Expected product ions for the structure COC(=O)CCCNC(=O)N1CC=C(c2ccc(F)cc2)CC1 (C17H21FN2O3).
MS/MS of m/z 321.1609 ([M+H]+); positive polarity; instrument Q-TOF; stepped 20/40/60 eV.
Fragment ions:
mz <- c(127.055, 133.045, 144.066, 145.045, 146.053, 161.077, 175.056, 204.083)
intensity <- c(10, 9, 11, 8, 100, 41, 19, 42)
assignment <- c(NA, "C9H6F+", "C6H10NO3+", "C10H6F+", "C10H7F+", "C11H10F+", "C11H8FO+", "C12H11FNO+")
CCS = 180.6
